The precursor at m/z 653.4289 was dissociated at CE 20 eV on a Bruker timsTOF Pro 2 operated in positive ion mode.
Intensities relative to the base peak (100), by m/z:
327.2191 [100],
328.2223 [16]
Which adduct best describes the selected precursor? [2M+H]+. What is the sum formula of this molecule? C19H26N4O. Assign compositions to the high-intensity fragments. 327.2191 C19H27N4O+. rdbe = 9.
